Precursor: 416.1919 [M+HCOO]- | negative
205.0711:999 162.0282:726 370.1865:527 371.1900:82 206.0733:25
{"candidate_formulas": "C17H24F3N5O (+1.1 ppm), C15H29N7S2 (+3.0 ppm), C14H33N3O4S2 (+6.6 ppm), C17H29F4NOS (+8.3 ppm), C16H26FN5O4 (-8.6 ppm); 48 CHNOPSFCl formulas within 10 ppm", "formula": "C17H24F3N5O", "groups": "amide, primary amine, pyrimidine, trifluoromethyl", "smiles": "NC1C2CCCC1CC(C(=O)NCCNc1nccc(C(F)(F)F)n1)C2", "instrument": "Bruker timsTOF Pro 2", "collision_energy": "40 eV", "ccs": "201.1"}
